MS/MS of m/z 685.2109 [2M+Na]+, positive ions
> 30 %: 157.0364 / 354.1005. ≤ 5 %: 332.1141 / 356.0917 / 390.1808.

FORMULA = C15H17N5O2S
INSTRUMENT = Bruker timsTOF Pro 2
COLLISION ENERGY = 60 eV
CCS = 255.3
